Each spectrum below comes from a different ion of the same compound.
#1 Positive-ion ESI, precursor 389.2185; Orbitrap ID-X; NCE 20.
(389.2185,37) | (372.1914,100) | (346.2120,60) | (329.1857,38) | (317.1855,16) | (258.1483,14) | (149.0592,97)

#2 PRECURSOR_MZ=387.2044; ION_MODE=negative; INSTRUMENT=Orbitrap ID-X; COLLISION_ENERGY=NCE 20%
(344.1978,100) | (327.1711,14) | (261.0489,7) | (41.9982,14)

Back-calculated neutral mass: 388.2112 from 389.2185 as [M+H]+; 388.2117 from 387.2044 as [M-H]-.
formula	C20H28N4O4
fragments	from the [M-H]- precursor, 344.1978 C19H26N3O3-, 327.1711 C19H23N2O3-, 41.9982 CNO-
smiles	COc1cc(C)ccc1C(=O)N1CCC2(NC(=O)CCNC(N)=O)CCCC12
